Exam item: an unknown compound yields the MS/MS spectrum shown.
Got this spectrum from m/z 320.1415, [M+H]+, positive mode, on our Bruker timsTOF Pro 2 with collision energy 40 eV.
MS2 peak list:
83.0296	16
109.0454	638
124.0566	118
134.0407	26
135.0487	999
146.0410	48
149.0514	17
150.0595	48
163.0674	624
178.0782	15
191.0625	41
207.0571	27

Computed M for [M+H]+: 320.1415 - 1.0073 = 319.1342
Mass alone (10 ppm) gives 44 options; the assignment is C16H18FN3O3, error +3.1 ppm, RDBE 9.
Candidate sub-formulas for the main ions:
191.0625 C10H8FN2O+, loss of C6H11NO2
163.0674 C9H8FN2+, loss of C7H11NO3
150.0595 C8H7FN2+, loss of C8H12NO3
109.0454 C7H6F+, loss of C9H13N3O3; fluorobenzyl
Taken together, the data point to O=C(Cn1c(Cc2ccc(F)cc2)noc1=O)NC1CCCC1 (C16H18FN3O3).
